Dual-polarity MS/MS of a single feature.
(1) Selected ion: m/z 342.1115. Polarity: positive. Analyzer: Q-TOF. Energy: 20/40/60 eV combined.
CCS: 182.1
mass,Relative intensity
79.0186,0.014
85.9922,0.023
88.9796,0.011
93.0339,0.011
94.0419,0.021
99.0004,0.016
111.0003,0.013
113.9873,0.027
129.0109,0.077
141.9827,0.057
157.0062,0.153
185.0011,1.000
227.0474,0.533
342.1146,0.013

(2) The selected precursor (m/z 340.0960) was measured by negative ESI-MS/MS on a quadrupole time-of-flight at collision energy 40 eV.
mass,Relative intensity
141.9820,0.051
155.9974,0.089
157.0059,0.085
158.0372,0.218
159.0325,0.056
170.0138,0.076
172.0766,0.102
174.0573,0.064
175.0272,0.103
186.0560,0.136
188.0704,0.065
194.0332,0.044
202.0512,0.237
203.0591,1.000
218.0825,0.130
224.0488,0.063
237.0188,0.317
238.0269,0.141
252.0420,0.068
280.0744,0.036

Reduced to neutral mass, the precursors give 341.1042 from 342.1115 as [M+H]+, 341.1033 from 340.0960 as [M-H]-.
- Assigned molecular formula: C16H20ClNO5
- Product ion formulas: from the [M+H]+ precursor, 227.0474 C11H12ClO3+; 185.0011 C8H6ClO3+; 157.0062 C7H6ClO2+; 129.0109 C6H6ClO+
- Which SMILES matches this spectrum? C1CCN(C(=O)c2cc(Cl)c(OCCC)c(OC)c2)C1C(=O)O
